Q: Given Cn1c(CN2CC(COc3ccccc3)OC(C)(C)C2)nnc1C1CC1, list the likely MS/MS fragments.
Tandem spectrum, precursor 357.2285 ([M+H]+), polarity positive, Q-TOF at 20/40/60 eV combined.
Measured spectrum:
strong (>30%): 234.150 357.229
medium (5-30%): 98.060 98.097
weak (<5%): 84.081 124.087 140.107 141.115
Collision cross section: 189.7
